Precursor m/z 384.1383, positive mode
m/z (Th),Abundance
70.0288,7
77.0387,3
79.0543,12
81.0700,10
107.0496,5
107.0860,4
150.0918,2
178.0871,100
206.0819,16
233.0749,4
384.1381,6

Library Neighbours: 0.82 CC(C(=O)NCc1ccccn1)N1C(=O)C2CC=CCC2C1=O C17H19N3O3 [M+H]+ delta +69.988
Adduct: [M+H]+
Candidate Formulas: C14H27Cl2N5OS (-0.8 ppm), C20H21N3O3S (+1.7 ppm), C13H18FN9O2S (+5.8 ppm), C12H19F6N3O4 (+8.0 ppm); 113 CHNOPSFCl formulas within 10 ppm
Formula: C20H21N3O3S
Fragments: 233.0749 C12H13N2OS+; 206.0819 C11H12NO3+; 178.0871 C10H12NO2+; 107.0496 C7H7O+; 81.0700 C6H9+; 79.0543 C6H7+; 77.0387 C6H5+; 70.0288 C3H4NO+
Smiles: CC(C(=O)Nc1sc2c(c1C#N)CCCC2)N1C(=O)C2CC=CCC2C1=O
Instrument: Bruker timsTOF Pro 2
Collision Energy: stepped 20/40/60 eV
Ccs: 185.6
